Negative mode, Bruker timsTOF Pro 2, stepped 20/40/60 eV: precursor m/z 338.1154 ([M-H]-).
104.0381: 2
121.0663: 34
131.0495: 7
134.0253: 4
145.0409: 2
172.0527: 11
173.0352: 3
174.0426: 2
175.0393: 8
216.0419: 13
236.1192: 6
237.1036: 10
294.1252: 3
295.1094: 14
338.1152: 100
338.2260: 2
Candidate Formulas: C18H23ClFNS (+0.9 ppm), C18H17N3O4 (+2.3 ppm), C7H18F4N7O2P (+9.2 ppm); 61 CHNOPSFCl formulas within 10 ppm
Formula: C18H17N3O4
Fragments: 216.0419 C10H6N3O3-; 172.0527 C9H6N3O-; 121.0663 C8H9O-
Smiles: Cc1ccc(C)c(OCC(=O)Nc2cccc(-c3noc(=O)[nH]3)c2)c1
